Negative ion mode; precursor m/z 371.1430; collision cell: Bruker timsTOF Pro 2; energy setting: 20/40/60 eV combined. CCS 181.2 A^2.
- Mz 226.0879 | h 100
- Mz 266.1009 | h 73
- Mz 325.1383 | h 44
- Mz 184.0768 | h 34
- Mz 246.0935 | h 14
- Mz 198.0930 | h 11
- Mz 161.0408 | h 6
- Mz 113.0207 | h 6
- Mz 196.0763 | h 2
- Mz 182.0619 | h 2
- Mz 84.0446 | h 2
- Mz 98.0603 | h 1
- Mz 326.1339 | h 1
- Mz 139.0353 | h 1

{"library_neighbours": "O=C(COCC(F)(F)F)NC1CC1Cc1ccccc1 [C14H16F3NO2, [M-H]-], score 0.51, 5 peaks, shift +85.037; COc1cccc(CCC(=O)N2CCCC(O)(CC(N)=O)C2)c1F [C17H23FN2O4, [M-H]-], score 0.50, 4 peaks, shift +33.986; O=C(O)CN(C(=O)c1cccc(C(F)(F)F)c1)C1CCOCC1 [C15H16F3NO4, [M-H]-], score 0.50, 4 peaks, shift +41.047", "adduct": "[M+HCOO]-", "neutral_mass": "326.1442", "formula": "C16H20F2N2O3", "precursor_ion": "C17H21F2N2O5-", "name": "2-{1-[3-(2,3-difluorophenyl)propanoyl]-3-hydroxypiperidin-3-yl}acetamide", "smiles": "NC(=O)CC1(O)CCCN(C(=O)CCc2cccc(F)c2F)C1"}
